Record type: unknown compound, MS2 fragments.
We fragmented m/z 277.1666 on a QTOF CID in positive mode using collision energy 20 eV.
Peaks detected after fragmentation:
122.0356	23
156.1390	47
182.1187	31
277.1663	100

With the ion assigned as [M+H]+, the free molecule has mass 277.1666 - 1.0073 = 276.1593.
Exam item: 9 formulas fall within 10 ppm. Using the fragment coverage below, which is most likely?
C11H21FN4O3 -1.6 ppm, 100%
C14H20N4O2 +2.5 ppm, 100%
C12H25N2O3P -3.5 ppm, 100%
Rather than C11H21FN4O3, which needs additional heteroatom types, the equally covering C14H20N4O2 is selected (+2.5 ppm, RDBE 7).
What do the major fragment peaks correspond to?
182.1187 C10H16NO2+, loss of C4H5N3
156.1390 C9H18NO+, loss of C5H3N3O
122.0356 C5H4N3O+, loss of C9H17NO
The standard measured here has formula C14H20N4O2 and structure O=C(Nc1cccnn1)N1CCC2(CCOCC2)CC1.
